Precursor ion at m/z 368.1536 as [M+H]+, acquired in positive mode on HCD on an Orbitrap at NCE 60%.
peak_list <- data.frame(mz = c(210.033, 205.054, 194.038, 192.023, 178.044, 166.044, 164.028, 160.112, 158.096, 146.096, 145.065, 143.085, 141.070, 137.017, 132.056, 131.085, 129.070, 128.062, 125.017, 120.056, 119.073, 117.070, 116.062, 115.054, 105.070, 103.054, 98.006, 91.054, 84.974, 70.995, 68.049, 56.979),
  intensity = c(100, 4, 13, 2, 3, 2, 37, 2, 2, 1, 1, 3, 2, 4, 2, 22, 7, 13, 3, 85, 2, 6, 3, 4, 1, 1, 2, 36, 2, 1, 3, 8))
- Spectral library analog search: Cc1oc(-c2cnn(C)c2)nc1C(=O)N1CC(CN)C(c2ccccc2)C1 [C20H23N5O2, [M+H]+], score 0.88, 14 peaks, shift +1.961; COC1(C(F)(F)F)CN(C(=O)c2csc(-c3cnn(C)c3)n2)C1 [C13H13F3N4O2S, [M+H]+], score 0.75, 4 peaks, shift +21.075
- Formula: C19H21N5OS
- Major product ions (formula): 164.028 C7H6N3S+; 131.085 C10H11+; 91.054 C7H7+
- For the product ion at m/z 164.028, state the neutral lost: C12H16N2O
- Which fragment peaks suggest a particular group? 91.054 = benzyl/tropylium
- Output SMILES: c1c(-c2nc(C(=O)N3CC(CN)C(c4ccccc4)C3)cs2)cnn1C
